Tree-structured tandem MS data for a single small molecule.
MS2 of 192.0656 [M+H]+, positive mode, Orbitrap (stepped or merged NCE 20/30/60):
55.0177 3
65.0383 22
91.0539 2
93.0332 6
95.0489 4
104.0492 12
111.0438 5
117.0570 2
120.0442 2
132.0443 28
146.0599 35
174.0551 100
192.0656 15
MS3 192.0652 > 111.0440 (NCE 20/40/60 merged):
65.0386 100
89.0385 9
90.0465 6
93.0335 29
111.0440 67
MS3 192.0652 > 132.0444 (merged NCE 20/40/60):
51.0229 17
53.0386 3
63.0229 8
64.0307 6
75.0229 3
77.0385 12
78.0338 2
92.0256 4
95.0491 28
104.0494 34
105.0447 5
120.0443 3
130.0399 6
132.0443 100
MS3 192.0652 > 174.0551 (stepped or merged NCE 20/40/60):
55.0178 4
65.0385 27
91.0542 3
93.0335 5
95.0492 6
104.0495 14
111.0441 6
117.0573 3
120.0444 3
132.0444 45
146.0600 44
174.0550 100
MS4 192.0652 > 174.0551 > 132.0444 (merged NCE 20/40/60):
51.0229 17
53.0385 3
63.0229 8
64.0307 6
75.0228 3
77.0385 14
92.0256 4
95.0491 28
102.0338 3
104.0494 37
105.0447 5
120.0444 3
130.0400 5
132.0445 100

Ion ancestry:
C10H10NO3+ -(C2H4O2)-> C8H6NO+
C10H10NO3+ -(H2O)-> C10H8NO2+ -(C2H2O)-> C8H6NO+
{"formula": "C10H9NO3", "smiles": "C(Cc1nc2ccccc2o1)C(=O)O"}
